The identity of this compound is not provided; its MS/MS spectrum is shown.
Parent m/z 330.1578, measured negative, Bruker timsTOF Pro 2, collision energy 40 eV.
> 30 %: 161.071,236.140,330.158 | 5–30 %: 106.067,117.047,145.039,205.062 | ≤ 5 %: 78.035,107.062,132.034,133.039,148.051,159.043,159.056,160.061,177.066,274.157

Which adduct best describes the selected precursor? [M-H]-
Neutral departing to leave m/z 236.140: C4H2N2O
Give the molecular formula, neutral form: C16H21N5O3
Note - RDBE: 9
Report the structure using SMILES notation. CCc1c(C(=O)N2CC(C)OC(C)C2)cnn1-c1ccc(=O)[nH]n1
Assigned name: 6-[4-(2,6-dimethylmorpholine-4-carbonyl)-5-ethyl-1H-pyrazol-1-yl]-2,3-dihydropyridazin-3-one
